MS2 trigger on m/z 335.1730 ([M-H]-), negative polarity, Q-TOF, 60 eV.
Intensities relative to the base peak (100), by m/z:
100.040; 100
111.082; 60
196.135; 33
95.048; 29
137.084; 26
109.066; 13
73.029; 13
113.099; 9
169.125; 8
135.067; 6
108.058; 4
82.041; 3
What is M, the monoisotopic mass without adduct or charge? 336.1798
Base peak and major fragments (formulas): 196.135 C11H18NO2-; 137.084 C6H9N4-; 111.082 C7H11O-; 100.040 C4H6NO2-; 95.048 C6H7O-
State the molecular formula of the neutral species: C16H24N4O4
Detected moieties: carboxylic acid, amide
Compound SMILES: Cc1nnc2n1CC(C(=O)O)N(C(=O)COC1CCCCC1C)C2
Proposed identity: 3-methyl-7-{2-[(2-methylcyclohexyl)oxy]acetyl}-5H,6H,7H,8H-[1,2,4]triazolo[4,3-a]pyrazine-6-carboxylic acid
